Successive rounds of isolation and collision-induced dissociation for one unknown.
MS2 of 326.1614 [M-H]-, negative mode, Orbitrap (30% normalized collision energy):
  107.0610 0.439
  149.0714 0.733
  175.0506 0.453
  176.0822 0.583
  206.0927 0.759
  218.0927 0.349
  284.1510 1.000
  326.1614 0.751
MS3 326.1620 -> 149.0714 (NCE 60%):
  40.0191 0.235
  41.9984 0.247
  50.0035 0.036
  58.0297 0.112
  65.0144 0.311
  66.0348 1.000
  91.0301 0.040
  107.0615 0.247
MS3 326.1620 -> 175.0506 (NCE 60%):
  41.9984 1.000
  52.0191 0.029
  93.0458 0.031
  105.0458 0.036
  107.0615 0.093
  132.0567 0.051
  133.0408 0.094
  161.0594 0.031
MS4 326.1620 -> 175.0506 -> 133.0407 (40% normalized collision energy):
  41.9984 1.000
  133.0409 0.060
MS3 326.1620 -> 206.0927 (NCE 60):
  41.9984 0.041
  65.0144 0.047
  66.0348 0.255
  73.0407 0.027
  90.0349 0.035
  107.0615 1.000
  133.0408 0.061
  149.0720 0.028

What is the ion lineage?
C17H20N5O2- -(C9H11N3O)-> C8H9N2O-
C17H20N5O2- -(C8H13N3)-> C9H7N2O2- -(C2H2O)-> C7H5N2O-
C17H20N5O2- -(C7H8N2)-> C10H12N3O2-
1. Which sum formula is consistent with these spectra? C17H21N5O2
2. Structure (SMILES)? CC(=O)Nc1cccc(NC(=O)CN2Cc3cn[nH]c3C(C)C2)c1
3. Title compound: N-(3-acetamidophenyl)-2-{7-methyl-2H,4H,5H,6H,7H-pyrazolo[4,3-c]pyridin-5-yl}acetamide
